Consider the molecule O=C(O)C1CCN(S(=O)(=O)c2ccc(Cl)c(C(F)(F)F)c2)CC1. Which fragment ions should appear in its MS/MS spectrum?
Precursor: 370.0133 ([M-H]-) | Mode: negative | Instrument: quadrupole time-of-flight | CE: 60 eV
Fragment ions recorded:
63.9613	0.02
178.9879	1.00
193.9996	0.11
194.9820	0.06
242.9494	0.04
257.9602	0.04
CCS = 176.6
